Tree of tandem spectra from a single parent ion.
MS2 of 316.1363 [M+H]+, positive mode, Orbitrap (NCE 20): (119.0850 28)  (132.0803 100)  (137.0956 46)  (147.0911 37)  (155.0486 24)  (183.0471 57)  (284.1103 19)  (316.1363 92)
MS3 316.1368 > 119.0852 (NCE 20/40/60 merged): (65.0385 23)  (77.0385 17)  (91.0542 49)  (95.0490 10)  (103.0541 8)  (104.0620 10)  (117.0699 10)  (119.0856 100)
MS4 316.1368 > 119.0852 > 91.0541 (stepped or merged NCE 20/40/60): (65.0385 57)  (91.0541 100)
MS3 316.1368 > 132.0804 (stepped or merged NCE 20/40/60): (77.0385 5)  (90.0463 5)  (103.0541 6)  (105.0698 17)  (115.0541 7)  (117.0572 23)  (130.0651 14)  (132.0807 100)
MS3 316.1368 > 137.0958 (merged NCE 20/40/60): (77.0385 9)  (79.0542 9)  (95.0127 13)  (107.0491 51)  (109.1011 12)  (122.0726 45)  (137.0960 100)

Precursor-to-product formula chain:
C18H22NO2S+ -(C9H11NO2S)-> C9H11+ -(C2H4)-> C7H7+
C18H22NO2S+ -(C9H12O2S)-> C9H10N+
{"formula": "C18H21NO2S", "smiles": "Cc1ccc(S(=O)(=O)N2CCc3ccccc3C2)c(C)c1C"}
